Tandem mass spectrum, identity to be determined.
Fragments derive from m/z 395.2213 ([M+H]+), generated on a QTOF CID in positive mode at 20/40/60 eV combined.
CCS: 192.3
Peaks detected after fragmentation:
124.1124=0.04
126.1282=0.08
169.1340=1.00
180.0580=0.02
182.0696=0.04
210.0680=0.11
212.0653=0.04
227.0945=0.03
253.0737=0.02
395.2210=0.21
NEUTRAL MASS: 394.2136
FRAGMENTS: 210.0680 C11H13ClNO+; 169.1340 C9H17N2O+; 126.1282 C8H16N+
FORMULA: C20H31ClN4O2
SMILES: CN1CCCCC(CNC(=O)NCc2cc(Cl)ccc2N2CCOCC2)C1
